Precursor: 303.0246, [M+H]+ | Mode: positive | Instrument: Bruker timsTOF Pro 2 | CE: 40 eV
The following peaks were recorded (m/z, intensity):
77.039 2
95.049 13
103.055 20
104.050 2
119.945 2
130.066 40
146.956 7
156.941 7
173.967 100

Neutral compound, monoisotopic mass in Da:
302.0167
Proposed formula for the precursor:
C13H12BrN4+
Peak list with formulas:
173.967 C4H5BrN3+; 156.941 C4H2BrN2+; 130.066 C9H8N+; 103.055 C8H7+; 95.049 C4H5N3+
Interpret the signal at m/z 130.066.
C9H8N+
m/z 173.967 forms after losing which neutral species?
C9H7N
Which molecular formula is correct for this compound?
C13H11BrN4
Calc. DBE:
10
Key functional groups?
nitrile, benzene ring, pyrimidine, aryl bromide
2D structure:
CC(Nc1ncc(Br)cn1)c1ccc(C#N)cc1
